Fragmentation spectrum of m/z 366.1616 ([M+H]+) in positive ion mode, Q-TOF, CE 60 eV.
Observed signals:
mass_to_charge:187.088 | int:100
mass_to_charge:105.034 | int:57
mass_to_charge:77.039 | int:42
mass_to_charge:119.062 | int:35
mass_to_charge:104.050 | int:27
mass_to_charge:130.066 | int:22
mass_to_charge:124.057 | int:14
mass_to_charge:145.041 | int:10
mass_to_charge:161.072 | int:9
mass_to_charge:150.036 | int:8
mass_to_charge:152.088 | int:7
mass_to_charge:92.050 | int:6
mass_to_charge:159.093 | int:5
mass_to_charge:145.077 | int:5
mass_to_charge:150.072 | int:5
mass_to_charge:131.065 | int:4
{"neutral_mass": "365.1540", "precursor_ion": "C21H21FN3O2+", "fragments": "152.088 C9H11FN+; 150.072 C9H9FN+; 150.036 C8H5FNO+; 124.057 C7H7FN+", "formula": "C21H20FN3O2", "rdbe": "13", "groups": "amide; benzene ring; aryl fluoride", "smiles": "O=C(CCCc1nnc(-c2ccccc2)o1)N1CCCc2cccc(F)c21"}
